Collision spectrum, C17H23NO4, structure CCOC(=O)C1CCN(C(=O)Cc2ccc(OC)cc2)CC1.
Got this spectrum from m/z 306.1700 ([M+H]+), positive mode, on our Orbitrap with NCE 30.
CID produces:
30-100%: 121.0646 [C8H9O+], 158.1173 [C8H16NO2+]
5-30%: 112.0755 [C6H10NO+], 306.1696 [C17H24NO4+]
